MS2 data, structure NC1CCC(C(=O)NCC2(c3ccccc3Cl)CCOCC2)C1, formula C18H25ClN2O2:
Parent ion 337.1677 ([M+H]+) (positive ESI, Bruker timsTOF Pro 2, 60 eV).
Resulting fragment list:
67.0546 257
84.0807 146
112.0759 187
125.0155 999
128.0620 249
129.0695 171
130.0777 165
